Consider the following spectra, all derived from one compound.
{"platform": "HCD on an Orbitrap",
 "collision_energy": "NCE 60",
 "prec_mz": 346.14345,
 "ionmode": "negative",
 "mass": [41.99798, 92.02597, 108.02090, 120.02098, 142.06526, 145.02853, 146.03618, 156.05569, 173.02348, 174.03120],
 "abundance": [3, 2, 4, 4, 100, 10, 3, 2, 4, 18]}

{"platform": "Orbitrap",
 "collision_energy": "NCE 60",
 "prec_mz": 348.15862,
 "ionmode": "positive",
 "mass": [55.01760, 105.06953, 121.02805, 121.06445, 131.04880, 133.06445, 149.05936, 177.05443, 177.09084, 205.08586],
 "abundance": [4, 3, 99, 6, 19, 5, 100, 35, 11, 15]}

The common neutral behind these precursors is 347.1507 from 346.14345 as [M-H]-; 347.1513 from 348.15862 as [M+H]+.
What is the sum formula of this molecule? C22H21NO3. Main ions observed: from the [M-H]- precursor, 174.03120 C10H6O3-; 173.02348 C10H5O3-; 145.02853 C9H5O2-; 142.06526 C10H8N-; 120.02098 C7H4O2-. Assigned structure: CCOc1ccc(C(=O)CCC(=O)Nc2cccc3ccccc23)cc1.
